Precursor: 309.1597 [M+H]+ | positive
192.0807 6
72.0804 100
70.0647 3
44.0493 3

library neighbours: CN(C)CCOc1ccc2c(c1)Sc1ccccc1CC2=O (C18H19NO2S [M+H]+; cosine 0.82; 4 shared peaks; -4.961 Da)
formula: C19H20N2O2
precursor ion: C19H21N2O2+
fragments: 192.0807 C14H10N+, 72.0804 C4H10N+, 70.0647 C4H8N+
smiles: CN(C)CCOC(=O)C1c2ccccc2C=Cc2ncccc21
instrument: Orbitrap ID-X
collision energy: NCE 60
